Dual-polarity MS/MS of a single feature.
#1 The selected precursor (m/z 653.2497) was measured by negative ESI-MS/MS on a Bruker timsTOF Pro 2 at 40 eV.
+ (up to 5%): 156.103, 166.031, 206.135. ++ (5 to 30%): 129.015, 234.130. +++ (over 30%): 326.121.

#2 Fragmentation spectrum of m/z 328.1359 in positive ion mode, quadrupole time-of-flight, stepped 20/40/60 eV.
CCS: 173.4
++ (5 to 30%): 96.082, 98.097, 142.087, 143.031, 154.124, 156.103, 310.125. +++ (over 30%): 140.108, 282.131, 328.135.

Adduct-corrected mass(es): 327.1285 from 653.2497 as [2M-H]-; 327.1286 from 328.1359 as [M+H]+.
formula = C16H19F2NO4
fragments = from the [M+H]+ precursor, 310.125 C16H18F2NO3+, 282.131 C15H18F2NO2+, 142.087 C7H12NO2+, 140.108 C8H14NO+, 98.097 C6H12N+
smiles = O=C(O)CC1CCCN(C(=O)COc2ccc(F)cc2F)CC1
